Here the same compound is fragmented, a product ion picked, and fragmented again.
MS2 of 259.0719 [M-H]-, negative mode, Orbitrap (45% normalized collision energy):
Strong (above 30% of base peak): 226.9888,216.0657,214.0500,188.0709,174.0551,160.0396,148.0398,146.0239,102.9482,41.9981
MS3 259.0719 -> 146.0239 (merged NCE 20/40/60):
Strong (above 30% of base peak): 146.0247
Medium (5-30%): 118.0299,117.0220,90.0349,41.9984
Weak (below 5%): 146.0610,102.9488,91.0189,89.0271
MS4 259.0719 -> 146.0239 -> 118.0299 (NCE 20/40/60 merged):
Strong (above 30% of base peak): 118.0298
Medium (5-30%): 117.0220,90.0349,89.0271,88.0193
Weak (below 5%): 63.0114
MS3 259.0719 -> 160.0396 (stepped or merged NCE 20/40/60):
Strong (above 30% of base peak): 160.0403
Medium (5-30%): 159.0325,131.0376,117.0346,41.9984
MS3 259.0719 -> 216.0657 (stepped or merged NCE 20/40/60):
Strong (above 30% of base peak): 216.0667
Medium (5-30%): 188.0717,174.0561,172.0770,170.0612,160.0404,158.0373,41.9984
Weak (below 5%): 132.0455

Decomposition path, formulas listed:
C13H11N2O4- -(C5H7NO2)-> C8H4NO2- -(CO)-> C7H4NO-
C13H11N2O4- -(C4H5NO2)-> C9H6NO2-
C13H11N2O4- -(CHNO)-> C12H10NO3-
Give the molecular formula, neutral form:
C13H12N2O4
Compound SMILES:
O=C1CCC(N2Cc3ccc(O)cc3C2=O)C(=O)N1
